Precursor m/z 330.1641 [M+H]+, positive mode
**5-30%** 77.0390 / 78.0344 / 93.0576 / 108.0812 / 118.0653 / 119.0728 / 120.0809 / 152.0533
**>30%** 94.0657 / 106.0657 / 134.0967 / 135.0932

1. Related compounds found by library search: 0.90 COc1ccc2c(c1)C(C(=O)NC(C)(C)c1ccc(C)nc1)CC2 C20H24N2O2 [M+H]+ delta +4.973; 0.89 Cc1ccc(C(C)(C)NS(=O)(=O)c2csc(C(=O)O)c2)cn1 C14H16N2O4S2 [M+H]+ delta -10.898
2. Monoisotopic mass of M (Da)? 329.1562
3. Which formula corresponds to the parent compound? C18H23N3OS
4. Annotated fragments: 152.0533 C8H10NS+; 135.0932 C8H11N2+; 134.0967 C9H12N+; 120.0809 C8H10N+; 94.0657 C6H8N+
5. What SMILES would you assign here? Cc1ccc(C(C)(C)NC(=O)c2sc(CC3CC3)nc2C)cn1
6. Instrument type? Bruker timsTOF Pro 2
7. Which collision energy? 60 eV
8. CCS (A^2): 191.1
